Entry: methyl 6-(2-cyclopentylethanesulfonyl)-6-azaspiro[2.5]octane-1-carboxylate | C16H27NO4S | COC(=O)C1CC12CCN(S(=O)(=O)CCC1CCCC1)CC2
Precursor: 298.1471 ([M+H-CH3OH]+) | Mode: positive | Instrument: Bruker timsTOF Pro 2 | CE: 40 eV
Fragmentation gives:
- tall [>30%]: 81.070 [C6H9+],109.065 [C7H9O+]
- medium [5-30%]: 67.054 [C5H7+],77.038 [C6H5+],79.054 [C6H7+],91.054 [C7H7+],93.070 [C7H9+],95.085 [C7H11+],97.102 [C7H13+],121.064 [C8H9O+]
- short [<5%]: 69.069 [C5H9+]
